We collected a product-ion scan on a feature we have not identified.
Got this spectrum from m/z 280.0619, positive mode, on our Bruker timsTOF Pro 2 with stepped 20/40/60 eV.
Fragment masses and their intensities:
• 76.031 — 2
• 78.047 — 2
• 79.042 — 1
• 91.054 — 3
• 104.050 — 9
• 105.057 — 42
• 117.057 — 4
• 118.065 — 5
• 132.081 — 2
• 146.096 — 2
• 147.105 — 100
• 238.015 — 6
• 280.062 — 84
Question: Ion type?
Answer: [M+H]+
Question: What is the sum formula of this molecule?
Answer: C11H12F3NO2S
Question: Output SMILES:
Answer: O=S(=O)(c1ccc(N2CCCC2)cc1)C(F)(F)F
